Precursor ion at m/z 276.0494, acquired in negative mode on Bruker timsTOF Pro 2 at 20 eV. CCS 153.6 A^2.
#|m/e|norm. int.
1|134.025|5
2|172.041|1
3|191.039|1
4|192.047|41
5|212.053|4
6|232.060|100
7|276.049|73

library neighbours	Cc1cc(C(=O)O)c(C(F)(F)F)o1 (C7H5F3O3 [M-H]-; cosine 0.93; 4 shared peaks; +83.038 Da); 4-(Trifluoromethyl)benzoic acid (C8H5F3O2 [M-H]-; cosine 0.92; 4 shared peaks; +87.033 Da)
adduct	[M-H]-
neutral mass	277.0562
formula	C11H10F3NO4
neutral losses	CO2 (carbon dioxide) to 232.060
rdbe	6
smiles	CC(C(=O)Nc1ccc(O)c(C(=O)O)c1)C(F)(F)F
